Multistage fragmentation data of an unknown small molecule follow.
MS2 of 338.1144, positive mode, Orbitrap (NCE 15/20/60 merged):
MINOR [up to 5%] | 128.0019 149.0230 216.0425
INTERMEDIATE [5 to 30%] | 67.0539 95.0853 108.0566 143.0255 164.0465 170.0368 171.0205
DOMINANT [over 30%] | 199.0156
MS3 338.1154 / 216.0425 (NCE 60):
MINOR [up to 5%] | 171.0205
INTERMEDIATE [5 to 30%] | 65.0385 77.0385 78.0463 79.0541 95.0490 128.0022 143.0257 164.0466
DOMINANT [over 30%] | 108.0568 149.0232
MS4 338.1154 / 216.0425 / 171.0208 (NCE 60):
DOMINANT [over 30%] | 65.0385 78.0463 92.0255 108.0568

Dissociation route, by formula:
C17H21ClNO4+, minus C8H10O gives C9H11ClNO3+, minus CH3NO gives C8H8ClO2+
{"adduct": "[M+H]+", "formula": "C17H20ClNO4", "smiles": "COc1ccc(C(NC(=O)CC2=CCCCC2)C(=O)O)cc1Cl"}
